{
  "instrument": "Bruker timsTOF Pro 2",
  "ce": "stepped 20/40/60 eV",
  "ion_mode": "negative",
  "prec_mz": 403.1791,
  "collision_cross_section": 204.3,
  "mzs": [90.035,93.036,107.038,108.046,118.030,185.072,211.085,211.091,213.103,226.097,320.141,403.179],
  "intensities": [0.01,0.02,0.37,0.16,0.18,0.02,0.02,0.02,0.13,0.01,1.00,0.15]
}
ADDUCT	[M-H]-
FORMULA	C23H24N4O3
SMILES	O=C(Nc1cccc(C(=O)N2CCCCC2c2nc3ccccc3o2)c1)NC1CC1
